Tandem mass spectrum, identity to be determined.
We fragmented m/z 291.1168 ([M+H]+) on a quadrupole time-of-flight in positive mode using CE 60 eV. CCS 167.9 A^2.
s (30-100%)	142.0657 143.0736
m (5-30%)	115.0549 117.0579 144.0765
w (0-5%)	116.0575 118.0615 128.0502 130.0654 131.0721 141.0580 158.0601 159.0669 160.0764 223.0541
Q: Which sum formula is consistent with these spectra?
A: C15H18N2O2S
Q: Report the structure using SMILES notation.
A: Cc1ccc(S(=O)(=O)NC(C)C2CC2)c2cccnc12
